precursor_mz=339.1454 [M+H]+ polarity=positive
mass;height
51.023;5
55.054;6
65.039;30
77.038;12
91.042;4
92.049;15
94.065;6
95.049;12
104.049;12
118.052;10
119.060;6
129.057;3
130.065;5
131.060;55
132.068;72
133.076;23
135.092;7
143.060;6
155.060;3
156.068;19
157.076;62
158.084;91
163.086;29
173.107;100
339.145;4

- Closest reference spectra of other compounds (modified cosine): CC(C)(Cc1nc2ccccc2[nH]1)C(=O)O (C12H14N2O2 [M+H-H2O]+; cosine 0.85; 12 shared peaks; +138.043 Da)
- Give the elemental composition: C18H18N4O3
- Identify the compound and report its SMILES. CC(C)C(NC(=O)c1ccc(C(=O)O)cn1)c1nc2ccccc2[nH]1
- MS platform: Orbitrap ID-X, MSn scans merged into one pseudo-MS2
- Which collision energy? NCE 20/30/40/60 merged
